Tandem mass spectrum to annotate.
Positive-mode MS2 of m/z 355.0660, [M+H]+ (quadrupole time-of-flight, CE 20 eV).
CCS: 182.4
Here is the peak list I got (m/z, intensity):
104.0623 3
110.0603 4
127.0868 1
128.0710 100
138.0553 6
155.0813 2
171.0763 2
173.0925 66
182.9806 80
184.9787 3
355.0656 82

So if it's [M+H]+, the molecule itself is 355.0660 - 1.0073 = 354.0587 Da.
Elemental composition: C15H19BrN2O3, +2.3 ppm, RDBE 7.
Key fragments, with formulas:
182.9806 C8H8Br+, loss of C7H12N2O3
173.0925 C7H13N2O3+, loss of C8H7Br
138.0553 C7H8NO2+, loss of C8H12BrNO
128.0710 C6H10NO2+, loss of C9H10BrNO
110.0603 C6H8NO+, loss of C9H12BrNO2
Annotation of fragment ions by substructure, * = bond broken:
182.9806 *C(C)c1ccc(Br)cc1
173.0925 *NC(=O)CN1CCC(C(=O)O)C1
138.0553 *C(=O)CN1CCC(C(*)=O)C1
128.0710 *CN1CCC(C(=O)O)C1
Pretty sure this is C1CN(CC(=O)NC(C)c2ccc(Br)cc2)CC1C(=O)O - formula checks out as C15H19BrN2O3.
